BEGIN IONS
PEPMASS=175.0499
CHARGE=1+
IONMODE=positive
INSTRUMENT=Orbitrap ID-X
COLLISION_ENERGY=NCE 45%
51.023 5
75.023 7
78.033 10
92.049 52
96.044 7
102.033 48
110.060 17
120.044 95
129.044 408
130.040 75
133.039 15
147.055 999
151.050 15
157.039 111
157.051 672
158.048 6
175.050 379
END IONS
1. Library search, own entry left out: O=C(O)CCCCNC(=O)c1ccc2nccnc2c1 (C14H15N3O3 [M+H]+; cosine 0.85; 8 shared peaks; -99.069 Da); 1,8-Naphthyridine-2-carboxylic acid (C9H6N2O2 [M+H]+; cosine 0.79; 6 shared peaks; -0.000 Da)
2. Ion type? [M+H]+
3. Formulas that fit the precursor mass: C9H6N2O2 (-1.7 ppm), C6H10ClF3 (+1.8 ppm), C4H7ClN6 (+3.2 ppm)
4. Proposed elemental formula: C9H6N2O2
5. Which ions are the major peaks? 157.039 C9H5N2O+, 147.055 C8H7N2O+, 129.044 C8H5N2+
6. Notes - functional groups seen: carboxylic acid; benzene ring
7. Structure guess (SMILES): O=C(O)c1cccc2nccnc12
8. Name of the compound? quinoxaline-5-carboxylic acid
